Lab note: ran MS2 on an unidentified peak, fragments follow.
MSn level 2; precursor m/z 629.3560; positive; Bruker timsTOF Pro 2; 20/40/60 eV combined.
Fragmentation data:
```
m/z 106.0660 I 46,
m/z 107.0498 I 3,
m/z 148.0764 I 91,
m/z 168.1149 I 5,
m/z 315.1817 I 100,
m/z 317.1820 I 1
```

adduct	[2M+H]+
neutral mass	314.1743
precursor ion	C34H45N8O4+
fragments	315.1817 C17H23N4O2+; 148.0764 C9H10NO+; 106.0660 C7H8N+
formula	C17H22N4O2
rdbe	9
groups	amide; benzene ring
smiles	CC(=O)Nc1ccc(CNc2nnc(C3CCCCC3)o2)cc1
